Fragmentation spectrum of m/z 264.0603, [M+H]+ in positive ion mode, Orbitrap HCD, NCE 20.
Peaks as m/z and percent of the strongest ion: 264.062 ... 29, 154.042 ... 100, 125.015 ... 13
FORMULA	C14H14ClNS
DIAGNOSTIC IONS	125.015 = chlorobenzyl
CLASS	Organoheterocyclic compounds / Thienopyridines
NAME	ticlopidine
SMILES	Clc1ccccc1CN1CCc2sccc2C1
